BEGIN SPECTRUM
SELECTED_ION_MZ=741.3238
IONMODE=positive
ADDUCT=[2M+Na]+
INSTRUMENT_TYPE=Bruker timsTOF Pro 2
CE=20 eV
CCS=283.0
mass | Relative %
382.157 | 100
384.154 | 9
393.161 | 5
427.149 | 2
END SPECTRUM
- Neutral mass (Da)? 359.1667
- Identify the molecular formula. C19H25N3O2S
